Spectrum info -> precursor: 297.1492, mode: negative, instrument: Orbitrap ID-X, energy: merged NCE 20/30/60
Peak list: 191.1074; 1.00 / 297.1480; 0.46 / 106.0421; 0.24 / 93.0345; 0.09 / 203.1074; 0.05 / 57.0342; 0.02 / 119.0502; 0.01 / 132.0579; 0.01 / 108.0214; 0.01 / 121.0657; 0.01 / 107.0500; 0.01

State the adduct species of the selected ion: [M-H]-
Monoisotopic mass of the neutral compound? 298.1569
What's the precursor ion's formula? C19H21O3-
Key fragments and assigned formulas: 203.1074 C13H15O2-, 191.1074 C12H15O2-, 106.0421 C7H6O-, 93.0345 C6H5O-
Give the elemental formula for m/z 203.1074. C13H15O2-
Neutral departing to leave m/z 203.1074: C6H6O
Neutral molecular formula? C19H22O3
How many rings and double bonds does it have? 9
What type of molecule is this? Diarylheptanoids / Linear diarylheptanoids
NPClassifier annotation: Shikimates and Phenylpropanoids; Diarylheptanoids
What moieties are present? ketone; phenol; benzene ring
SMILES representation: O=C(CCCCc1ccc(O)cc1)CCc1ccc(O)cc1
Identify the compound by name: Acerogenin G
